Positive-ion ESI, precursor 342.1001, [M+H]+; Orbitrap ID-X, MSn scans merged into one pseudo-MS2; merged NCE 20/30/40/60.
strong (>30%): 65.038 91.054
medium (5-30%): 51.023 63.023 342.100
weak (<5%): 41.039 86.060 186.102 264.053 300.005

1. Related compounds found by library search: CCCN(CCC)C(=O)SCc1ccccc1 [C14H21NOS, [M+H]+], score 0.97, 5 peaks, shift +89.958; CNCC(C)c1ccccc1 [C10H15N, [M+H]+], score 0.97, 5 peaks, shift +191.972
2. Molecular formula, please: C18H16ClN3O2
3. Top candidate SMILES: O=C(COc1ccccc1Cl)Nc1cnn(Cc2ccccc2)c1
4. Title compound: N-(1-benzyl-1H-pyrazol-4-yl)-2-(2-chlorophenoxy)acetamide
